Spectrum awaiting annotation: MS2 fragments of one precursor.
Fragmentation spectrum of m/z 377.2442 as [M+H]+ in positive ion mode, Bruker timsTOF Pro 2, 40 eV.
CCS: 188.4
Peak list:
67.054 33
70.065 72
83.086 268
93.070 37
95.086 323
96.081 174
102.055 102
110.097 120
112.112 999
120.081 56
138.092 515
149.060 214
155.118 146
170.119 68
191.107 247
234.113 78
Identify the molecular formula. C21H32N2O4. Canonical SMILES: COC1(C)CCCN(C(=O)NCC(C)(C)c2ccc3c(c2)OCCO3)CC1.
